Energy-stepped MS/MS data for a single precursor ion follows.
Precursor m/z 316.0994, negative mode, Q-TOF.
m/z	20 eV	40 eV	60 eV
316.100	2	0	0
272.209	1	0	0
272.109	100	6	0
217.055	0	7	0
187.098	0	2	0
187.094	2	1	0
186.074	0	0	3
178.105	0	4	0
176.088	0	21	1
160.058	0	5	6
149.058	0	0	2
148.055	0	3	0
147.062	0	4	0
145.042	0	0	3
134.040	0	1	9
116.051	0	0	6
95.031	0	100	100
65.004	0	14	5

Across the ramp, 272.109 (C16H15FNO2-) is the base peak at the low end and 95.031 (C6H4F-) at the high end.
1. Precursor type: [M-H]-
2. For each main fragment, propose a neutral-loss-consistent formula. 272.109 C16H15FNO2-, 176.088 C11H11FN-, 95.031 C6H4F-
3. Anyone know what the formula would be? C17H16FNO4
4. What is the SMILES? CN(C(=O)c1cc(C(=O)O)co1)C(c1ccc(F)cc1)C1CC1
